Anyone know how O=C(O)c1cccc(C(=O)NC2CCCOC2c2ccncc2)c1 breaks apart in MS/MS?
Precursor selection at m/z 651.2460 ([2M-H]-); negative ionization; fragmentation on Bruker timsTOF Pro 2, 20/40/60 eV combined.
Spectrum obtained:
Small, <5%: 172.0765 [C11H10NO-]
Medium, 5-30%: 120.0456 [C7H6NO-], 281.1315 [C17H17N2O2-]
Large, >30%: 325.1204 [C18H17N2O4-]
Ion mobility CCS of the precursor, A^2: 254.1
